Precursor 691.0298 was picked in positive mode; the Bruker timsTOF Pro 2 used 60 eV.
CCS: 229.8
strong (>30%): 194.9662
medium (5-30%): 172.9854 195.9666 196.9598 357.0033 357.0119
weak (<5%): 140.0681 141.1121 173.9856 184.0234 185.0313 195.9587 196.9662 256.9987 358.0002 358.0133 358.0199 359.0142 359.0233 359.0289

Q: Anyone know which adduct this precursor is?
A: [2M+Na]+
Q: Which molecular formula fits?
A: C13H10N4O3S2
Q: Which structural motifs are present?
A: thioether; benzene ring
Q: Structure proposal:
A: Cc1nnc(SCc2nc(-c3ccc4c(c3)OCO4)no2)s1
